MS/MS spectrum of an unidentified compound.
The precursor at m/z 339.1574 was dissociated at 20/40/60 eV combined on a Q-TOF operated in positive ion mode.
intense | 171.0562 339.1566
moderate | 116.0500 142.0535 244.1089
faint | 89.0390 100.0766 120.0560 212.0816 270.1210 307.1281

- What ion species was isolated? [M+H]+
- What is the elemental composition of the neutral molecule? C17H18N6O2
- Inferred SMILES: COC1CC(c2ncn[nH]2)N(C(=O)c2ccn(-c3ccccc3)n2)C1
